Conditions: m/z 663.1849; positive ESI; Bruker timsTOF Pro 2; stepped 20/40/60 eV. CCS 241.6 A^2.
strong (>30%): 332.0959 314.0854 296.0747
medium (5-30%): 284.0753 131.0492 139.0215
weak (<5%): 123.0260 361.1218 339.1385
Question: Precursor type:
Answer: [2M+H]+
Question: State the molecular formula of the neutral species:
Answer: C17H17NO4S
Question: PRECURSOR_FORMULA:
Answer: C34H35N2O8S2+
Question: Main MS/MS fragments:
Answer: 332.0959 C17H18NO4S+; 314.0854 C17H16NO3S+; 296.0747 C17H14NO2S+; 139.0215 C7H7OS+; 131.0492 C9H7O+; 123.0260 C7H7S+
Question: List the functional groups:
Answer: carboxylic acid; amide; benzene ring; thiophene
Question: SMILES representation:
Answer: O=C(O)c1cccc(CCNC(=O)c2cc3c(s2)CCOC3)c1
